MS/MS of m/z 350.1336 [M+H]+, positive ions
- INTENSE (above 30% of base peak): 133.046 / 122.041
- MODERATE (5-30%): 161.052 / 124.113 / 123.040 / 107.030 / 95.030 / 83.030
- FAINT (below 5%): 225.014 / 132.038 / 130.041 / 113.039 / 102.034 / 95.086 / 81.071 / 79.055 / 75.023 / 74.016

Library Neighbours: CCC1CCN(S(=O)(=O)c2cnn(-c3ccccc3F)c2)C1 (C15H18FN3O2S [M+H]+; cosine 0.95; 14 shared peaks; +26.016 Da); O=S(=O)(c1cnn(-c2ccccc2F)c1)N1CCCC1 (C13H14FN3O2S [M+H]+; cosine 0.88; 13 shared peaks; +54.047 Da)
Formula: C17H20FN3O2S
Groups: sulfonamide; benzene ring; pyrrolidine; pyrazole; aryl fluoride
Smiles: O=S(=O)(c1cnn(-c2ccccc2F)c1)N1CCC2(CCCC2)C1
Instrument: Bruker timsTOF Pro 2
Collision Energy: 60 eV
Ccs: 180.9
